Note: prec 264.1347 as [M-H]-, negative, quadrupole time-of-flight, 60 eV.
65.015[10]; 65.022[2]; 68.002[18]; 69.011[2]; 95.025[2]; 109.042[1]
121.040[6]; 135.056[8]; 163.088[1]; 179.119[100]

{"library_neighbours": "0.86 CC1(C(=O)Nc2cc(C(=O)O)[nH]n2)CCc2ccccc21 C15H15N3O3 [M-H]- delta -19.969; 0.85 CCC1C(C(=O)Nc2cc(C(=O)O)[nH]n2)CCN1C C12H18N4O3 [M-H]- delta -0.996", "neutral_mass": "265.1426", "formula": "C13H19N3O3", "name": "3-(1-methylcycloheptaneamido)-1H-pyrazole-5-carboxylic acid", "smiles": "CC1(C(=O)Nc2cc(C(=O)O)[nH]n2)CCCCCC1"}
